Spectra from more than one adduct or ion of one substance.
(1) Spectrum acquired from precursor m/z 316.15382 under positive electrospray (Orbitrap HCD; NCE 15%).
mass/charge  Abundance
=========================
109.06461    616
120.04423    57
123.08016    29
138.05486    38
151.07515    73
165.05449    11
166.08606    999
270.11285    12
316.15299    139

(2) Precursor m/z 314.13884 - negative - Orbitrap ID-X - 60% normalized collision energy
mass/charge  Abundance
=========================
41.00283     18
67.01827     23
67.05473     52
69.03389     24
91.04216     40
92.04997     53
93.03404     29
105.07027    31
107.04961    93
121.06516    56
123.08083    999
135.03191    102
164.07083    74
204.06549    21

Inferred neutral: 315.1465 from 316.15382 as [M+H]+; 315.1461 from 314.13884 as [M-H]-
1. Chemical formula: C18H21NO4
2. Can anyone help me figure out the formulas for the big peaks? from the [M+H]+ precursor, 166.08606 C9H12NO2+, 151.07515 C9H11O2+, 138.05486 C7H8NO2+, 120.04423 C7H6NO+, 109.06461 C7H9O+
3. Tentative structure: CCOC(=O)c1ccc(NC(=O)CCc2ccc(CC)o2)cc1
